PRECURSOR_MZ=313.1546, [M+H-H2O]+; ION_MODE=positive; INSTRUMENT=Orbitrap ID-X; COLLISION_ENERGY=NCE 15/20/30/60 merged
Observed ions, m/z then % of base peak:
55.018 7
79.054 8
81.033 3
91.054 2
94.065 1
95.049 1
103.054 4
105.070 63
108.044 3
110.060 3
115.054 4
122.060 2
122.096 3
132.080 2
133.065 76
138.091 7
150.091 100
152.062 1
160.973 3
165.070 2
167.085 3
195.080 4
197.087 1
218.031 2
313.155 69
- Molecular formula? C18H22N2O4
- What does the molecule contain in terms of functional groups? alcohol, urea, benzene ring, furan
- Annotation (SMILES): CCOc1ccc(NC(=O)NCC2(O)CCCc3occc32)cc1
